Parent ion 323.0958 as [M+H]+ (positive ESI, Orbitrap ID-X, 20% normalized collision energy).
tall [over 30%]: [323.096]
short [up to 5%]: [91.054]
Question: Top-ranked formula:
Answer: C17H14N4OS
Question: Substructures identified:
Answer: methoxy; benzene ring
Question: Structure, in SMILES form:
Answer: COc1ccccc1-c1nnc2sc(Cc3ccccc3)nn12
Question: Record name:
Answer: 6-benzyl-3-(2-methoxyphenyl)[1,2,4]triazolo[3,4-b][1,3,4]thiadiazole
